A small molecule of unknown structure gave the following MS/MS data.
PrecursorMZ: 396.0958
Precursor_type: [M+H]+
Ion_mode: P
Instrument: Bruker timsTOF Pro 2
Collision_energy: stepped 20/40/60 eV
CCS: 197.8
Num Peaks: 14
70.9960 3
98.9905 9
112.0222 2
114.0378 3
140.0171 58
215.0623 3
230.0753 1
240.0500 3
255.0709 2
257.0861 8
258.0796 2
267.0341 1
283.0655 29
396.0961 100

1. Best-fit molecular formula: C19H17N5OS2
2. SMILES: Cc1nc(C(=O)Nc2nc(-c3ccccc3)c(-c3nccn3C)s2)c(C)s1
